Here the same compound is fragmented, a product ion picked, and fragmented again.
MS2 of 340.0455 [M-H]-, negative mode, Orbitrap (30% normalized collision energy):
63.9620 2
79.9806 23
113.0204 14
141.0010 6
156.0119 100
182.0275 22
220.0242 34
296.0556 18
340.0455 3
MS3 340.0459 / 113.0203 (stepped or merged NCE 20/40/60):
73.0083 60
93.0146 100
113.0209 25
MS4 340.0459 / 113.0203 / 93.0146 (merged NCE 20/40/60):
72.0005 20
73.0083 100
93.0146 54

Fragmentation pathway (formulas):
C15H12F2NO4S-, minus C9H9NO4S gives C6H3F2-, minus FH gives C6H2F-
Question: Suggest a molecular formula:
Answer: C15H13F2NO4S
Question: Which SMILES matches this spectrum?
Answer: CC(NS(=O)(=O)c1cccc(C(=O)O)c1)c1cc(F)ccc1F
